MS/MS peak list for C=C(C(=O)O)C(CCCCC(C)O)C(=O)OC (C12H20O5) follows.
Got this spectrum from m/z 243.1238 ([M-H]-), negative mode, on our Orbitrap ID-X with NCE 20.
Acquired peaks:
57.034 29 C3H5O-
83.050 23 C5H7O-
97.066 28 C6H9O-
123.081 57 C8H11O-
125.097 45 C8H13O-
155.107 28 C9H15O2-
167.107 192 C10H15O2-
169.087 60 C9H13O3-
199.133 25 C11H19O3-
211.097 999 C11H15O4-
243.123 144 C12H19O5-
